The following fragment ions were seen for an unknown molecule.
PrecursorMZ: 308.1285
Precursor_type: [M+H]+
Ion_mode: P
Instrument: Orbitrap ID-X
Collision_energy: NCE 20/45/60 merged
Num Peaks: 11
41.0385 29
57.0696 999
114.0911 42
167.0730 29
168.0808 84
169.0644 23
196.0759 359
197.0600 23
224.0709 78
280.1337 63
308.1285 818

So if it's [M+H]+, the molecule itself is 308.1285 - 1.0073 = 307.1212 Da.
Candidates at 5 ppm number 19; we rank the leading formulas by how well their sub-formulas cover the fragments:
C10H19FN5O3P +0.9 ppm, 100%
C9H15F2N7O3 +2.5 ppm, 100%
C19H17NO3 +1.2 ppm, 99%
C11H19ClFN5O2 +0.3 ppm, 98%
Tie-break: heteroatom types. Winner C19H17NO3 (+1.2 ppm, RDBE 12); runner-up C9H15F2N7O3 needs more element kinds.
With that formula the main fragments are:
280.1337 C18H18NO2+, loss of carbon monoxide (CO)
224.0709 C14H10NO2+, loss of C5H8O
196.0759 C13H10NO+, loss of C6H8O2
168.0808 C12H10N+, loss of C7H8O3
57.0696 C4H9+, loss of C15H9NO3; butyl cation
Structure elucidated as c1cc2c(cc1NC(=O)C(C)(C)C)C(=O)C(=O)c1ccccc1-2; its formula is C19H17NO3.
